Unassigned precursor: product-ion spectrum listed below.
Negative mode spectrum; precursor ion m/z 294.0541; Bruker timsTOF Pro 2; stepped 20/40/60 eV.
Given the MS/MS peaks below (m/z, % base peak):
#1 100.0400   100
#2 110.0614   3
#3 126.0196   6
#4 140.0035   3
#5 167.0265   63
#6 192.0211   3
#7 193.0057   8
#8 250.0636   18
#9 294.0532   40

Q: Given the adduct [M-H]-, what is the neutral mass? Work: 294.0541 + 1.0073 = 295.0614 Da.
Mass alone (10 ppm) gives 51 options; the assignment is C14H14ClNO4, error +0.8 ppm, RDBE 8.
Product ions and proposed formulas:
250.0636 C13H13ClNO2-, loss of carbon dioxide (CO2)
193.0057 C10H6ClO2-, loss of C4H7NO2
192.0211 C10H7ClNO-, loss of C4H6O3
167.0265 C9H8ClO-, loss of C5H5NO3
126.0196 C5H4NO3-, loss of C9H9ClO
100.0400 C4H6NO2-, loss of C10H7ClO2
These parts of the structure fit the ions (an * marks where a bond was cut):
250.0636 *C1(NC(=O)C2COc3ccc(Cl)cc3C2)CC1
193.0057 *C(=O)C1COc2ccc(Cl)cc2C1
167.0265 *C1COc2ccc(Cl)cc2C1
126.0196 *C(=O)NC1(C(=O)O)CC1
Top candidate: 1-(6-chloro-3,4-dihydro-2H-1-benzopyran-3-amido)cyclopropane-1-carboxylic acid, C14H14ClNO4, SMILES O1CC(C(=O)NC2(C(=O)O)CC2)Cc2cc(Cl)ccc21
